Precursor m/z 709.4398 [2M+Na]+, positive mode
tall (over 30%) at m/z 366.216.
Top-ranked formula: C20H29N3O2
Instrument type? Bruker timsTOF Pro 2
Which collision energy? 20 eV
CCS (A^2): 269.6
